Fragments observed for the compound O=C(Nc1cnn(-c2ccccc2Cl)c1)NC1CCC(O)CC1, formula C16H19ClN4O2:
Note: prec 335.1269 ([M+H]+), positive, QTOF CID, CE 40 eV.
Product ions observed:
220.0277 [100] C10H7ClN3O+
202.0166 [4] C10H5ClN3+
194.0483 [16] C9H9ClN3+
185.0586 [26]
177.0213 [14] C9H6ClN2+
167.0372 [6]
165.0223 [9]
159.0793 [12]
158.0711 [7] C9H8N3+
158.0474 [6]
157.0643 [7]
150.0107 [6]
140.0264 [8]
138.0108 [8]
132.0686 [27]
131.0607 [11]
130.0530 [5]
81.0698 [6] C6H9+
CCS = 188.6
